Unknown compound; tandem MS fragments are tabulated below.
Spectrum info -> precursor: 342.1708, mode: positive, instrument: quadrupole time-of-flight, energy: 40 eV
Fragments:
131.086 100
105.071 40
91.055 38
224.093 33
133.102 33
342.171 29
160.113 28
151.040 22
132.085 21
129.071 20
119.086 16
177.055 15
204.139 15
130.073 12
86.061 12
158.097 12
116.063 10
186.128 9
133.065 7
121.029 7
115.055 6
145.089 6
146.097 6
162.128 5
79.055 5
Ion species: [M+H]+. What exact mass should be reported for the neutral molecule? 341.1627. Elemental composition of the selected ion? C20H24NO4+. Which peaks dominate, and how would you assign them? 131.086 C10H11+; 105.071 C8H9+; 91.055 C7H7+. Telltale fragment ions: 91.055 = benzyl/tropylium. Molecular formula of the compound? C20H23NO4. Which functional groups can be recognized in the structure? carboxylic acid; alcohol; tertiary amine; benzene ring. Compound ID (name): 4-[2-hydroxy-3-(1-methyl-1,2,3,4-tetrahydroisoquinolin-2-yl)propoxy]benzoic acid. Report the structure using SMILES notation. CC1c2ccccc2CCN1CC(O)COc1ccc(C(=O)O)cc1.
